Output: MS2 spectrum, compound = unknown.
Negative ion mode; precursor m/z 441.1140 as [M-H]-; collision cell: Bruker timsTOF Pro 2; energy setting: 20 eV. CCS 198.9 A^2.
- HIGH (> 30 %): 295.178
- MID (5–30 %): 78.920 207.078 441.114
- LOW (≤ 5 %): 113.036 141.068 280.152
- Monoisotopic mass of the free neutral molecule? 442.1216
- Formula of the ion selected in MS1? C18H26BrN4O4-
- Note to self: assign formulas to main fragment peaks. 295.178 C14H23N4O3-; 207.078 C10H11N2O3-; 141.068 C6H9N2O2-; 113.036 C4H5N2O2-; 78.920 Br-
- What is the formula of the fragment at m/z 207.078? C10H11N2O3-
- The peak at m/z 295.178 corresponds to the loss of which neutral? C4H3BrO
- Which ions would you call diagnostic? 78.920 = bromide
- What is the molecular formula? C18H27BrN4O4
- Rings/DBs: 7
- Identify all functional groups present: amide; tertiary amine; piperidine; furan; aryl bromide
- SMILES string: CC(NC(=O)CN(C)C(=O)c1ccc(Br)o1)C(=O)NCCN1CCCCC1
